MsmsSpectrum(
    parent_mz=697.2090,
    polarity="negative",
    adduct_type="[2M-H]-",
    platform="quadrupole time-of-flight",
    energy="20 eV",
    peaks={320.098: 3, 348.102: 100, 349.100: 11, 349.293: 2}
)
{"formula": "C17H12FN7O", "fragments": "348.102 C17H11FN7O-"}
